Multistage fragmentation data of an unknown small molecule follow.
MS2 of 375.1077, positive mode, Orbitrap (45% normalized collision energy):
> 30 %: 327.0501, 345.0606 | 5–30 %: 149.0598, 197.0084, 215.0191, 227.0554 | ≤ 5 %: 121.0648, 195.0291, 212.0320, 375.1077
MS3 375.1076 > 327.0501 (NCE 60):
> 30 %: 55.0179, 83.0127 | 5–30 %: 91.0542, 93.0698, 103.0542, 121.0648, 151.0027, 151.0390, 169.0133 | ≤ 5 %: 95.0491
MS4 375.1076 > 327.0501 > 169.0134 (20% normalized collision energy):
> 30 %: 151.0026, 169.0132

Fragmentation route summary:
C19H19O8+ -(C2H8O)-> C17H11O7+
ADDUCT: [M+H]+
FORMULA: C19H18O8
CLASS: O-methylated flavonoids
NP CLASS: Shikimates and Phenylpropanoids; Flavonoids; Flavones
SMILES: COc1cccc(O)c1-c1cc(=O)c2c(O)c(OC)c(OC)c(OC)c2o1
NAME: Skullcapflavone II
MAIN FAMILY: Lamiaceae
